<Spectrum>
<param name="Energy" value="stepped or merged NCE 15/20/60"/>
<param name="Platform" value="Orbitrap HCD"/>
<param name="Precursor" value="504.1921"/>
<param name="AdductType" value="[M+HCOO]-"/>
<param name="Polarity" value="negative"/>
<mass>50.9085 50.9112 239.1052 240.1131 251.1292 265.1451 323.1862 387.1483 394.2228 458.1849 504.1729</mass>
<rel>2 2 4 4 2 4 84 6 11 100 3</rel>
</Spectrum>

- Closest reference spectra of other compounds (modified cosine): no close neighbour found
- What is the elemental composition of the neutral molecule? C22H29N5O4S
- For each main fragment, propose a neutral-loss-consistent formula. 458.1849 C22H28N5O4S-; 387.1483 C19H23N4O3S-
- Functional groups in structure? sulfone, urea, benzene ring, morpholine, pyrimidine
- Proposed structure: CCNC(=O)Nc1ccc(-c2nc(N3CCOCC3C)c3c(n2)C(C)(C)S(=O)(=O)C3)cc1
